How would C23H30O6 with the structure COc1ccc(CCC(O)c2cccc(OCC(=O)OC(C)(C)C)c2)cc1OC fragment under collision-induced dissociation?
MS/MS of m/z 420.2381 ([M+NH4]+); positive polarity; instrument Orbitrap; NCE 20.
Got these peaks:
(151.075 1000) (177.091 604) (283.133 24) (311.129 24) (329.138 82)
